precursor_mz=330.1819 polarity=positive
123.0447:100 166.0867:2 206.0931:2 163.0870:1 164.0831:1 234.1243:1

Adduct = [M+H]+
Formula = C18H23N3O3
Fragments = 123.0447 C7H7O2+
Rdbe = 9
Name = 1-(3,5-dimethylfuran-2-carbonyl)-4-(6-ethoxypyridin-2-yl)piperazine
Smiles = CCOc1cccc(N2CCN(C(=O)c3oc(C)cc3C)CC2)n1
Instrument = Bruker timsTOF Pro 2
Collision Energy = 40 eV
Ccs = 179.1
